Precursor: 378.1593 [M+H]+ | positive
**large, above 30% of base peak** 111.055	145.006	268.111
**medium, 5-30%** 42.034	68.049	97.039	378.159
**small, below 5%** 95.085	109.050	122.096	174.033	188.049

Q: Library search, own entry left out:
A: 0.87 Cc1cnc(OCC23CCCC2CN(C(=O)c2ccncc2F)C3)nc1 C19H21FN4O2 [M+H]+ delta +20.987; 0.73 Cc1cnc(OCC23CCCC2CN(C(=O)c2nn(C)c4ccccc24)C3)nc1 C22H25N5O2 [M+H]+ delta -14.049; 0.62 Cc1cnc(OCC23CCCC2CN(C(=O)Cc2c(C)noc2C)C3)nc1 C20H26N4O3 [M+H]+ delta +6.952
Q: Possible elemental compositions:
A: C17H23N5O3S (-0.4 ppm), C18H16FN9 (+2.0 ppm), C14H21F2N5O5 (+2.5 ppm), C14H30ClFNO5P (-3.7 ppm), C15H28N3O4PS (-4.7 ppm); 46 CHNOPSFCl formulas within 5 ppm
Q: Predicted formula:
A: C17H23N5O3S
Q: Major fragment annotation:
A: 268.111 C12H18N3O2S+, 145.006 C4H5N2O2S+, 111.055 C5H7N2O+
Q: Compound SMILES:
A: Cc1ccnc(OCC23CCCC2CN(S(=O)(=O)c2cnn(C)c2)C3)n1
Q: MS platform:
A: Orbitrap ID-X
Q: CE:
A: stepped or merged NCE 20/30/60
